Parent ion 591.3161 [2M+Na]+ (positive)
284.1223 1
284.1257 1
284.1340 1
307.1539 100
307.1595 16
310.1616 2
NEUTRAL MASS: 284.1637
FORMULA: C16H20N4O
PRECURSOR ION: C32H40N8NaO2+
INSTRUMENT: Bruker timsTOF Pro 2
COLLISION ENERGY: stepped 20/40/60 eV
CCS: 234.0
